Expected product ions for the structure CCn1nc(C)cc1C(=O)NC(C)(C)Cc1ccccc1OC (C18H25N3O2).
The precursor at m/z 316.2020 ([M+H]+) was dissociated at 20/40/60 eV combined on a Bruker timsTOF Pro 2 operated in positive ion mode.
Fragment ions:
S [above 30% of base peak]: 109.040,316.202
M [5-30%]: 126.067,154.098
W [below 5%]: 83.061,91.055,111.092,121.065
CCS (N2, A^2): 179.2
